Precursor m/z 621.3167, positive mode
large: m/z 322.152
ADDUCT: [2M+Na]+
FORMULA: C17H21N3O2
INSTRUMENT: Bruker timsTOF Pro 2
COLLISION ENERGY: stepped 20/40/60 eV
CCS: 237.3
